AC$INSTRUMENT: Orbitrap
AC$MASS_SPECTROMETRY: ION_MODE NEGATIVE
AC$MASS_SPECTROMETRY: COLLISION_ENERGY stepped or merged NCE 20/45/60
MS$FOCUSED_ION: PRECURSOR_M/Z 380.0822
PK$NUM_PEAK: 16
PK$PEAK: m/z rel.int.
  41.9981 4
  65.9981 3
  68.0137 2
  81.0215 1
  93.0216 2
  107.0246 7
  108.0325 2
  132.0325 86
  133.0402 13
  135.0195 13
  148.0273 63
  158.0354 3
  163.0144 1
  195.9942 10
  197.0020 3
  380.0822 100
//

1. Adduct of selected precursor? [M-H]-
2. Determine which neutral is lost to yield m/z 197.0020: C11H9N3
3. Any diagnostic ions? 41.9981 = cyanate
4. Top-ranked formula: C18H15N5O3S
5. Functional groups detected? sulfonamide; benzene ring; imidazole; pyrazole
6. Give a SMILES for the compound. O=c1[nH]c2ccc(S(=O)(=O)N3Cc4cnn(-c5ccccc5)c4C3)cc2[nH]1
